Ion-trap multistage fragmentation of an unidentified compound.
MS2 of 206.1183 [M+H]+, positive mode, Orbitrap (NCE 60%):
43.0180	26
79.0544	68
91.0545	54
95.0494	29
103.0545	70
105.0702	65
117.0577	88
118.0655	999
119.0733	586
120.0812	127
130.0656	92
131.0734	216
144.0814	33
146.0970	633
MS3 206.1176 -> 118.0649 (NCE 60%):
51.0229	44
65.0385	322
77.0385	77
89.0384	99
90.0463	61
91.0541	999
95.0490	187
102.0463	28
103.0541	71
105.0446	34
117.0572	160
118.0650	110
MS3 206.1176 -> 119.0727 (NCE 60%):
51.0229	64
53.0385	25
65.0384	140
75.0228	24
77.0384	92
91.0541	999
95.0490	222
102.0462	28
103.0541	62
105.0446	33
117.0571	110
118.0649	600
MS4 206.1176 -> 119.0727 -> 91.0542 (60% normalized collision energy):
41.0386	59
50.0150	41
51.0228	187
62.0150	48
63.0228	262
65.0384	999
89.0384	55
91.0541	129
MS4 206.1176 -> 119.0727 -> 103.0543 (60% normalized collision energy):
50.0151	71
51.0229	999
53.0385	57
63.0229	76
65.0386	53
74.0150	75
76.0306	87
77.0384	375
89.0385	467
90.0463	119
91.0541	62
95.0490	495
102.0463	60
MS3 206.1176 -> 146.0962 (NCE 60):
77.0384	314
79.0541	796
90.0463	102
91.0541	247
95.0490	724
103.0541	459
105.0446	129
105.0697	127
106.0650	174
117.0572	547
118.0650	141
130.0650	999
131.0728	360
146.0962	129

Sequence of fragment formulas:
C12H16NO2+ -(C4H8O2)-> C8H8N+
C12H16NO2+ -(C4H7O2)-> C8H9N+ -(CH2N)-> C7H7+
C12H16NO2+ -(C4H7O2)-> C8H9N+ -(H2N)-> C8H7+
C12H16NO2+ -(C2H4O2)-> C10H12N+
1. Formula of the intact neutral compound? C12H15NO2
2. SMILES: CC(CC(=O)O)N1CCc2ccccc21
